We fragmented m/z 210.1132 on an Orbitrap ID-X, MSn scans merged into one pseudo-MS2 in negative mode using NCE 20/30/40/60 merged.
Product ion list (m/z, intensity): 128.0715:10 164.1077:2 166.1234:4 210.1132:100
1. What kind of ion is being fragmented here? [M-H]-
2. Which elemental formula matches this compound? C11H17NO3
3. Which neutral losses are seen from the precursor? CO2 (carbon dioxide) to 166.1234
4. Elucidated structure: C1(C(=O)O)CCCCN1C(=O)C1CC1C
